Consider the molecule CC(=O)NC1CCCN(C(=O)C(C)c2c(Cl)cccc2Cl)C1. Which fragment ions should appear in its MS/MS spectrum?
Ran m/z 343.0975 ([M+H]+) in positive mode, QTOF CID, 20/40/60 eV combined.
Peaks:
strong, >30%: 343.098 [C16H21Cl2N2O2+]	172.992 [C8H7Cl2+]	143.118 [C7H15N2O+]	137.016 [C8H6Cl+]	102.047 [C8H6+]	101.039 [C8H5+]	84.081 [C5H10N+] | medium, 5-30%: 301.087 [C14H19Cl2N2O+]	284.061 [C14H16Cl2NO+]	126.092 [C7H12NO+]	125.108 [C7H13N2+] | weak, <5%: 129.046	75.023 [C6H3+]
CCS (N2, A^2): 172.3
